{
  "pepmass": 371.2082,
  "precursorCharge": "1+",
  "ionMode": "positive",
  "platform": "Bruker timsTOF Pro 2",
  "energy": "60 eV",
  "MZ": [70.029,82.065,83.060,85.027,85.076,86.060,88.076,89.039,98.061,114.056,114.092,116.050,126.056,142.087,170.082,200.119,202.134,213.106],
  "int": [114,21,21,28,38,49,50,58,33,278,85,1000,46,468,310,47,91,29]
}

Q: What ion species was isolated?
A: [M+H]+
Q: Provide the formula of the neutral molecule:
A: C20H26N4O3
Q: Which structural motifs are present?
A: amide, tertiary amine, nitrile, benzene ring, piperazine, morpholine
Q: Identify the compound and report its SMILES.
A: N#Cc1ccc(CN2CCN(C(=O)CCC(=O)N3CCOCC3)CC2)cc1
